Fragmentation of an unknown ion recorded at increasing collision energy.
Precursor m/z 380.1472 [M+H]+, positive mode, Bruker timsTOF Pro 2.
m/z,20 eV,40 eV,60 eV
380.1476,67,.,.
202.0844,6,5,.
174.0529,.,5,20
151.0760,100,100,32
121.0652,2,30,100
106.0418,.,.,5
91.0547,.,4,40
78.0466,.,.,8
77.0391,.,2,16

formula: C20H20F3NO3
smiles: COc1ccc(CC(=O)N2CCCc3cc(C(F)(F)F)ccc32)c(OC)c1
